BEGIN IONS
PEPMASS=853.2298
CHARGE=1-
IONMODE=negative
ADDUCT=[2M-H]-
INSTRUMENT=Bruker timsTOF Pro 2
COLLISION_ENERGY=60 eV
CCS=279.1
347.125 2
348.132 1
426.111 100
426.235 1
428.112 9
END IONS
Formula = C19H20F3N3O3S
Precursor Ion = C38H39F6N6O6S2-
